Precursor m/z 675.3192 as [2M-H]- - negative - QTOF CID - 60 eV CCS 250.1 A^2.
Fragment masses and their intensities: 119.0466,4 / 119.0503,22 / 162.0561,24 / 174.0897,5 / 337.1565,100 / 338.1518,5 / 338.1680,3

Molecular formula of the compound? C20H22N2O3. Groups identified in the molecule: phenol; urea; benzene ring; pyrrolidine. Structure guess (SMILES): CC(NC(=O)N1CCC2(C1)OCc1ccccc12)c1cccc(O)c1.
